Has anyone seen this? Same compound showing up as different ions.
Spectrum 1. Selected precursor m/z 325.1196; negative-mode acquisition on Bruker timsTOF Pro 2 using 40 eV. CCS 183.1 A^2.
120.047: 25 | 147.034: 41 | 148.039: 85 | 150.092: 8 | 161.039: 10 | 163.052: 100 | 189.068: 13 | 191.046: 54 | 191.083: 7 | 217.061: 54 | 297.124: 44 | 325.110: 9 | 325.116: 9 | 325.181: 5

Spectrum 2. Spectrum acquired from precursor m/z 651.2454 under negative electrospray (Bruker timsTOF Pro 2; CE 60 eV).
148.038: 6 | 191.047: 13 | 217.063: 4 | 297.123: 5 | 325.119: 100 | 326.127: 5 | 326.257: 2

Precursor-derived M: 326.1269 from 325.1196 as [M-H]-; 326.1263 from 651.2454 as [2M-H]-.
formula	C18H18N2O4
fragments	from the [M-H]- precursor, 297.124 C17H17N2O3-; 217.061 C11H9N2O3-; 191.046 C9H7N2O3-; 163.052 C8H7N2O2-; 148.039 C8H6NO2-
smiles	CC(Cc1ccc(O)cc1)NC(=O)c1ccc2c(c1)OCC(=O)N2
